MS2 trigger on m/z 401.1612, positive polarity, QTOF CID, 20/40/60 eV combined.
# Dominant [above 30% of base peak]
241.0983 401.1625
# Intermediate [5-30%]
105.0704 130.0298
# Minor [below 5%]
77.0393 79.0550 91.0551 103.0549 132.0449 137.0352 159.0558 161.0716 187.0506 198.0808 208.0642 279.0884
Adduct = [M+H]+
Formula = C23H20N4O3
Smiles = Cc1ccc(Oc2ccc(NC(=O)c3nn(C)c(=O)c4ccccc34)cn2)cc1C
